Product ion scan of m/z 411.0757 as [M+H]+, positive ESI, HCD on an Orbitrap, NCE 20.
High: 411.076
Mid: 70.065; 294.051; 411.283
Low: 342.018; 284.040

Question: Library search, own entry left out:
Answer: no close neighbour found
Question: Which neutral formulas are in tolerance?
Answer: C17H16F2N4O2S2 (+0.4 ppm), C21H11N6O2P (+0.8 ppm), C12H16F5N2O6P (+4.4 ppm), C12H25ClFN2O4PS2 (+4.5 ppm), C18H17F2N2O3PS (+4.6 ppm); 124 CHNOPSFCl formulas within 5 ppm
Question: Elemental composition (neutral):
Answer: C17H16F2N4O2S2
Question: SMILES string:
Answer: O=S(=O)(c1cccn2c(SCc3cc(F)cc(F)c3)nnc12)N1CCCC1
Question: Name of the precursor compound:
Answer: 1-[(3-{[(3,5-DIFLUOROPHENYL)METHYL]SULFANYL}-[1,2,4]TRIAZOLO[4,3-A]PYRIDIN-8-YL)SULFONYL]PYRROLIDINE
